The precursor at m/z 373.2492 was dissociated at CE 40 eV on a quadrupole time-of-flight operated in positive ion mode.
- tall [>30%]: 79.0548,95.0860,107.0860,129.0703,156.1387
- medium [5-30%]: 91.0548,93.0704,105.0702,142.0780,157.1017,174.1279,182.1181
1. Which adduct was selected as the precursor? [M+H]+
2. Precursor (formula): C22H33N2O3+
3. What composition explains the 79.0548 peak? C6H7+
4. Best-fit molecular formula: C22H32N2O3
5. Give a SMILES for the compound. CCC1(CNC(=O)N2CC(COC)(C3CCC3)C2)OCCc2ccccc21
